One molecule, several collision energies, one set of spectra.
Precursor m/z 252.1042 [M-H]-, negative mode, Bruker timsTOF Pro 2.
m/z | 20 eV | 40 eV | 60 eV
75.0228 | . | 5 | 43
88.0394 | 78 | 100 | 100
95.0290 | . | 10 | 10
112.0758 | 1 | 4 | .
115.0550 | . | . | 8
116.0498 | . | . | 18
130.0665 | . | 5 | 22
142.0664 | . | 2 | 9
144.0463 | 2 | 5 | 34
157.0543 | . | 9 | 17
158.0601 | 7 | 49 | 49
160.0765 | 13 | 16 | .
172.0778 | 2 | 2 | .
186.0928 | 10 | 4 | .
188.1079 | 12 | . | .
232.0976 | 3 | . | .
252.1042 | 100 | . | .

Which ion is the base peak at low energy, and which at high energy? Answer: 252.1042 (C13H15FNO3-) and 88.0394 (C3H6NO2-), respectively.
Annotate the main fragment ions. 188.1079 C12H14NO-, 160.0765 C10H10NO-, 158.0601 C10H8NO-, 130.0665 C9H8N-, 95.0290 C6H4F-, 88.0394 C3H6NO2-, 75.0228 C6H3-
Give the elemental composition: C13H16FNO3
Give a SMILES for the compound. CC(Cc1ccccc1F)C(=O)NC(C)C(=O)O
Name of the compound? (2R)-2-{2-[(2-fluorophenyl)methyl]propanamido}propanoic acid
